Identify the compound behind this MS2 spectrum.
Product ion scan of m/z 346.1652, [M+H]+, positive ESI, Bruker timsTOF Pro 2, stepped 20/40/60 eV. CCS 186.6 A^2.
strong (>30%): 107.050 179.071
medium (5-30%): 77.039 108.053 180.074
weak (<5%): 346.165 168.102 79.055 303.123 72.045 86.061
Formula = C19H23NO5
Smiles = Cc1ccc(C2COCCN2Cc2ccc(OC(C)C(=O)O)cc2)o1
